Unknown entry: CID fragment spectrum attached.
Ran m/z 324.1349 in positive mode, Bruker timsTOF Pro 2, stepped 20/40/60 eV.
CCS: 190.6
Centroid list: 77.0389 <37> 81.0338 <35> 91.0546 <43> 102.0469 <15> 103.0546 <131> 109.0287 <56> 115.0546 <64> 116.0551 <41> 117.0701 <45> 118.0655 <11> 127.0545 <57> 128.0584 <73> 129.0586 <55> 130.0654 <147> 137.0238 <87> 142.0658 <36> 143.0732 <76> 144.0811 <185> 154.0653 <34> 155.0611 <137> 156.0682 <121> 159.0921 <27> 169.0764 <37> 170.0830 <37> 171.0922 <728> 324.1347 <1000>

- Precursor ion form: [M+H]+
- What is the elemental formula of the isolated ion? C18H18N3O3+
- Formula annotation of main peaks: 171.0922 C11H11N2+, 156.0682 C10H8N2+, 155.0611 C10H7N2+
- What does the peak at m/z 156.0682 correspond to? C10H8N2+
- Neutral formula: C18H17N3O3
- Calculate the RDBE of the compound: 12
- What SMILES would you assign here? n1(C)cc(-c2cccc(CNC(=O)c3cc(O)cc(O)c3)c2)cn1
